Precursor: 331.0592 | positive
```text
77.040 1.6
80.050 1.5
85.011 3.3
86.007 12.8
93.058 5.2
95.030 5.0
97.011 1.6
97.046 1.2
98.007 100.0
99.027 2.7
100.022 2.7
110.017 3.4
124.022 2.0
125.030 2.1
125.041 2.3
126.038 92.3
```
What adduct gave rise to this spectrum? [M+H]+
Predicted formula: C13H15FN2O3S2
What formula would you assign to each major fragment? 110.017 C6H3FO+, 95.030 C6H4F+
Predicted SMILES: CCC(NS(=O)(=O)c1ccc(F)c(OC)c1)c1nccs1
Instrument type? Bruker timsTOF Pro 2
CE: 60 eV
Collision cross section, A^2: 170.7
